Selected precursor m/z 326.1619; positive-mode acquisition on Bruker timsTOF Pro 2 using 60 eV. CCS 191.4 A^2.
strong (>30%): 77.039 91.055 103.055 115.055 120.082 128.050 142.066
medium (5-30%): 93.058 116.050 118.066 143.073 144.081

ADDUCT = [M+H]+
NEUTRAL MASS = 325.1539
PRECURSOR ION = C17H20N5O2+
FORMULA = C17H19N5O2
SMILES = CC(NC(=O)C1=CCCC1)c1ccc(-n2cc(C(N)=O)nn2)cc1
NAME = 1-(4-{1-[(cyclopent-1-en-1-yl)formamido]ethyl}phenyl)-1H-1,2,3-triazole-4-carboxamide
